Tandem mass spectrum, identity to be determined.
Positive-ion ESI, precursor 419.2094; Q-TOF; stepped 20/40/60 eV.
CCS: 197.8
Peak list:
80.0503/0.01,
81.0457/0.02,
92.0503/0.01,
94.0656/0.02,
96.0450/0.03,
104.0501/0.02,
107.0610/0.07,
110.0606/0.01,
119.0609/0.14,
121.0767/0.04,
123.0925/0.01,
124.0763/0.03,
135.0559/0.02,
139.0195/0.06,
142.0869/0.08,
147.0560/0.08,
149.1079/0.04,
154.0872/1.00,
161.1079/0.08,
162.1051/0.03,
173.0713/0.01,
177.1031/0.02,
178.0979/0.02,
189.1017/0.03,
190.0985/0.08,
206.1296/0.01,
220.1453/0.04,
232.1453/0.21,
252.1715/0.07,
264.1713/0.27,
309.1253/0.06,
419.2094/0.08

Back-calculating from [M+H]+, 419.2094 - 1.0073 yields a neutral mass of 418.2021 Da.
122 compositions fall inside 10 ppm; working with C21H27FN4O4 (+1.2 ppm; RDBE 10).
Going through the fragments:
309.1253 C15H18FN2O4+, loss of C6H10N2
189.1017 C11H13N2O+, loss of C10H15FN2O3
142.0869 C7H12NO2+, loss of C14H16FN3O2
139.0195 C7H4FO2+, loss of C14H24N4O2
119.0609 C7H7N2+, loss of C14H21FN2O4
Proposed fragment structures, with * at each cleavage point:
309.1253 *C1C(CNC(=O)c2c(O)cccc2F)CC(=O)N1CCOC
142.0869 *C1CC(=O)N(CCOC)C1*
139.0195 *C(=O)c1c(O)cccc1F
119.0609 *C(*)c1cnn(C(C)C)c1
Correct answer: Oc1cccc(F)c1C(=O)NCC1CC(=O)N(CCOC)C1c1cnn(C(C)C)c1 with formula C21H27FN4O4
